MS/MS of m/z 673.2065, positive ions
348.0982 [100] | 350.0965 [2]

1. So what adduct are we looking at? [2M+Na]+
2. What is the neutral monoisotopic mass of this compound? 325.1081
3. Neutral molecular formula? C16H20ClNO4
4. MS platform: Bruker timsTOF Pro 2
5. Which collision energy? stepped 20/40/60 eV
6. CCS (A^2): 246.9
